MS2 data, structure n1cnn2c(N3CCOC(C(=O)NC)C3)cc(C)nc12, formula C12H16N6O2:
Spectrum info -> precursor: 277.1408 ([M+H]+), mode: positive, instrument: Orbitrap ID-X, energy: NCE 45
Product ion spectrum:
mz,intensity,formula
109.051,28,
149.070,20,C6H7N5+
149.082,42,
162.078,21,C7H8N5+
176.093,100,C8H10N5+
206.104,18,C9H12N5O+
218.104,36,C10H12N5O+
277.141,56,C12H17N6O2+
